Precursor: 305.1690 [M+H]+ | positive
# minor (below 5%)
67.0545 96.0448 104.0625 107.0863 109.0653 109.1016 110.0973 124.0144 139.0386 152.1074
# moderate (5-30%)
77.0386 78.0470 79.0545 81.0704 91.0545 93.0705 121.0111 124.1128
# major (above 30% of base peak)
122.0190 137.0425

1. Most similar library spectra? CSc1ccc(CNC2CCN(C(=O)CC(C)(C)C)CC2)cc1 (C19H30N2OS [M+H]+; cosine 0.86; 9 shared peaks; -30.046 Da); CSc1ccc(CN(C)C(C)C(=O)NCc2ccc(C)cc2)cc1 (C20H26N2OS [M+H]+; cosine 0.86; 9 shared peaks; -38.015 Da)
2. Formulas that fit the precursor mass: C17H24N2OS (+2.6 ppm), C16H29ClOS (-3.4 ppm), C12H24F4N2S (+6.9 ppm), C11H24ClF3N4 (-8.0 ppm); 26 CHNOPSFCl formulas within 10 ppm
3. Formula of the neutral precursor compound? C17H24N2OS
4. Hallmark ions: 91.0545 = benzyl/tropylium; 77.0386 = phenyl
5. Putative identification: 2-{8-azabicyclo[3.2.1]octan-3-yl}-N-{[4-(methylsulfanyl)phenyl]methyl}acetamide
6. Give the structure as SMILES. c1cc(CNC(=O)CC2CC3CCC(C2)N3)ccc1SC
7. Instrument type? Bruker timsTOF Pro 2
8. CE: 60 eV
9. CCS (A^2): 180.1
